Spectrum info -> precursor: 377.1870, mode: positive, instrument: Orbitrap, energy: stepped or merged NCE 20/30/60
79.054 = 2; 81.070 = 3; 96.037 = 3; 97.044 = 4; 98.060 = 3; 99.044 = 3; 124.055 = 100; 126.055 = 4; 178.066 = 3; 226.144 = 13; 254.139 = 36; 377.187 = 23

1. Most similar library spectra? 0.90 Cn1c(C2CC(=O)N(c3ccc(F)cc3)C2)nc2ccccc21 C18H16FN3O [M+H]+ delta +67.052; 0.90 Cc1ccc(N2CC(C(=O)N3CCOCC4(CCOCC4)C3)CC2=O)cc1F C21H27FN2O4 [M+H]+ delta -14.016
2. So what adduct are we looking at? [M+H]+
3. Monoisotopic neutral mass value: 376.1798
4. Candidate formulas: C20H25FN2O4 (-0.3 ppm), C10H23F3N8O4 (+0.8 ppm), C22H29ClO3 (-2.1 ppm), C14H31Cl2FN4O2 (-2.9 ppm); 39 CHNOPSFCl formulas within 5 ppm
5. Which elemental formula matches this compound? C20H25FN2O4
6. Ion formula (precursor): C20H26FN2O4+
7. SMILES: O=C(C1CC(=O)N(c2ccc(F)cc2)C1)N1CCOCC2(CCOCC2)C1
